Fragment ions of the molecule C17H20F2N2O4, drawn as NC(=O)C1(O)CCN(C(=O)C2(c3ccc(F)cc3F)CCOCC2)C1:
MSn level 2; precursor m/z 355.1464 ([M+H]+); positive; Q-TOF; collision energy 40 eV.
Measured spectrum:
{"mz_array": [86.060, 121.045, 127.036, 131.082, 139.036, 141.014, 141.051, 147.061, 153.051, 164.043, 167.067, 169.046, 169.084, 179.067, 197.078], "intensity_array": [6, 3, 100, 13, 10, 5, 36, 3, 50, 5, 73, 11, 3, 21, 34]}
CCS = 171.0
